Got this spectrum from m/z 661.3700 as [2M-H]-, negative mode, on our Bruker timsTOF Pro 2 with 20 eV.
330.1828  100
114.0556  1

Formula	C18H25N3O3
Fragments	330.1828 C18H24N3O3-
Smiles	O=C(O)C1CCCN1C(=O)CCN1CCN(c2ccccc2)CC1
